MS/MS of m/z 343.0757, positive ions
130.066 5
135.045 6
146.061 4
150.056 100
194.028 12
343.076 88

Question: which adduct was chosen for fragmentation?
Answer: [M+H]+
Question: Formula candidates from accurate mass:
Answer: C15H8F2N6O2 (+2.2 ppm), C17H14N2O4S (+2.9 ppm), C9H15F5N2O4S (+3.4 ppm), C15H17ClFN2O2P (-4.7 ppm), C12H21Cl2N2O3P (+5.1 ppm); 113 CHNOPSFCl formulas within 10 ppm
Question: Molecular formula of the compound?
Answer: C17H14N2O4S
Question: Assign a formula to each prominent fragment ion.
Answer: 194.028 C9H8NO2S+; 150.056 C8H8NO2+; 135.045 C8H7O2+
Question: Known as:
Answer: N-[(1,3-dioxaindan-4-yl)methyl]quinoline-3-sulfonamide
Question: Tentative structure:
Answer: O=S(=O)(NCc1cccc2c1OCO2)c1cnc2ccccc2c1
Question: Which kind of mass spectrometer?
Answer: Bruker timsTOF Pro 2
Question: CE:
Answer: 20 eV
Question: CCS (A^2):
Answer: 167.0
